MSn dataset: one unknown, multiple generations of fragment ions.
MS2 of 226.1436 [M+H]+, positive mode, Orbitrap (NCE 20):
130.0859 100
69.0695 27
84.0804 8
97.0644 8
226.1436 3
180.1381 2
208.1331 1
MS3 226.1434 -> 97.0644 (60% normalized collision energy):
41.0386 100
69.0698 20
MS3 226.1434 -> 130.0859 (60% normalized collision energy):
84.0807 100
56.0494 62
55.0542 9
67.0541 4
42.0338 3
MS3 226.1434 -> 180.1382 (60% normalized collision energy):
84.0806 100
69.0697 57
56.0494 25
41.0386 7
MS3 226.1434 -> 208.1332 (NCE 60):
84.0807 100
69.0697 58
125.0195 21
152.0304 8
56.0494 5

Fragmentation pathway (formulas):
C12H20NO3+ -(C6H11NO2)-> C6H9O+
C12H20NO3+ -(C6H8O)-> C6H12NO2+
C12H20NO3+ -(CH2O2)-> C11H18NO+
C12H20NO3+ -(H2O)-> C12H18NO2+
Formula: C12H19NO3
Smiles: O=C(O)C1CCCCN1C(=O)C1CCCC1
